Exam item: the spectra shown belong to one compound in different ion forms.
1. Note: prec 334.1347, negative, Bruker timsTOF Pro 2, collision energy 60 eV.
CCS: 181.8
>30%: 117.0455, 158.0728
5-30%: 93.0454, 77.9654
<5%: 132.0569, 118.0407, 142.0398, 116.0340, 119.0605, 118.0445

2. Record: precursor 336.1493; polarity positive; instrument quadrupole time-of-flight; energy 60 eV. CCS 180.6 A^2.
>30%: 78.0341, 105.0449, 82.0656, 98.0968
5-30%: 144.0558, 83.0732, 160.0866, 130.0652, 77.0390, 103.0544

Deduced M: 335.1420 from 334.1347 as [M-H]-; 335.1420 from 336.1493 as [M+H]+.
- Which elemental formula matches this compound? C15H21N5O2S
- What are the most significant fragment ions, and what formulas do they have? from the [M-H]- precursor, 158.0728 C9H8N3-; 77.9654 NO2S-
- Suggested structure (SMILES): Cc1c(S(=O)(=O)NC2CCNC2(C)C)cnn1-c1ccccn1
